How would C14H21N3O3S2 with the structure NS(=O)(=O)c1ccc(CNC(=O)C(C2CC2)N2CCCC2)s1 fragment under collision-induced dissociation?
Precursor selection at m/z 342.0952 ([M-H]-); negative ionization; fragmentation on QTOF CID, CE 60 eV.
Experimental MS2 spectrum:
mz 77.9658 abund 100 NO2S-
mz 79.9811 abund 7 H2NO2S-
mz 80.9801 abund 3 C4HS-
mz 110.0062 abund 4 C5H4NS-
mz 161.9669 abund 3 C4H4NO2S2-
mz 167.1177 abund 3 C9H15N2O-
mz 174.9756 abund 7 C5H5NO2S2-
mz 188.9782 abund 6 C5H5N2O2S2-
CCS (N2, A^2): 185.9
